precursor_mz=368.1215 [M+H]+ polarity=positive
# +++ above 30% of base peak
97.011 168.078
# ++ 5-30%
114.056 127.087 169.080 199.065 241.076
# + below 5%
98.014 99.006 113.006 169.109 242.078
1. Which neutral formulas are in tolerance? C10H24F2N3O5PS (0.0 ppm), C12H22N3O8P (-0.6 ppm), C11H18FN5O8 (+0.8 ppm), C15H21N5O2S2 (+1.5 ppm); 109 CHNOPSFCl formulas within 10 ppm
2. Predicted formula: C15H21N5O2S2
3. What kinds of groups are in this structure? amide, thioether, morpholine, thiophene
4. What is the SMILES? CN(Cc1ccsc1)C(=O)CSc1nnc(N2CCOCC2)n1C
5. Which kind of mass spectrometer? Bruker timsTOF Pro 2
6. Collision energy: 40 eV
7. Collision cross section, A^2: 188.4
